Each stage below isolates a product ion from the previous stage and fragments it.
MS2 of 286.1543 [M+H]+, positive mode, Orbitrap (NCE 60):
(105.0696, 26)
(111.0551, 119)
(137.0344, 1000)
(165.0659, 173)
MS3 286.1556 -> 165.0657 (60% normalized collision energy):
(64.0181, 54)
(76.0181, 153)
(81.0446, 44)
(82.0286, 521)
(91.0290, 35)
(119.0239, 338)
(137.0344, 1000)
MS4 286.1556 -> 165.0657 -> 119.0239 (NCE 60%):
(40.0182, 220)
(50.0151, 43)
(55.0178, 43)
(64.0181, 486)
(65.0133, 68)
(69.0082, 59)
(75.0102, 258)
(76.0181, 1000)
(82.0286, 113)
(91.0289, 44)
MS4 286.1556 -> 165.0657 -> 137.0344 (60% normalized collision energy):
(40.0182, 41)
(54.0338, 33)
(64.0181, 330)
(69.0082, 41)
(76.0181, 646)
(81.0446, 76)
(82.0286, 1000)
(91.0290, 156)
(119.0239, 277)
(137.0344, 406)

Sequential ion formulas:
C16H20N3O2+ -(C8H11N)-> C8H9N2O2+ -(C2H6O)-> C6H3N2O+
C16H20N3O2+ -(C8H11N)-> C8H9N2O2+ -(C2H4)-> C6H5N2O2+
1. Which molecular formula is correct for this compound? C16H19N3O2
2. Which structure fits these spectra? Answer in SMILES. CCn1cc(NC(=O)NC(C)c2ccccc2)ccc1=O
